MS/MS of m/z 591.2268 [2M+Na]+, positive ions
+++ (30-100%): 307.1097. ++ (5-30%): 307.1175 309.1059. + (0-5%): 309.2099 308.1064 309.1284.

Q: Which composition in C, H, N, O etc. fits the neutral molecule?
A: C13H20N2O3S
Q: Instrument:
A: Bruker timsTOF Pro 2
Q: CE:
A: 20 eV
Q: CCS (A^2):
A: 238.3
